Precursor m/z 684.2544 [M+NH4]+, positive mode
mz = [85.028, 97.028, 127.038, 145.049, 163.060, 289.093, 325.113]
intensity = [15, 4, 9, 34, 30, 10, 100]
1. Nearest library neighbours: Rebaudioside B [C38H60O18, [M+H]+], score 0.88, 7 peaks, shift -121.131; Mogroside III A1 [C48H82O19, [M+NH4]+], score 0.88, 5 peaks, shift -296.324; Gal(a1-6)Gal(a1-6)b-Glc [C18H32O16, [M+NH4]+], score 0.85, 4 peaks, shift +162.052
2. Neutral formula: C24H42O21
3. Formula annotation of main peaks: 325.113 C12H21O10+, 163.060 C6H11O5+, 145.049 C6H9O4+, 127.038 C6H7O3+, 85.028 C4H5O2+
4. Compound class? Carbohydrates and carbohydrate conjugates
5. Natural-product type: Carbohydrates; Saccharides
6. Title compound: Isomaltotetraose
7. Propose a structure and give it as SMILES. OCC1OC(OCC2OC(OCC3OC(OCC4OC(O)C(O)C(O)C4O)C(O)C(O)C3O)C(O)C(O)C2O)C(O)C(O)C1O
8. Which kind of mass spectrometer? Orbitrap ID-X
9. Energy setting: NCE 15%
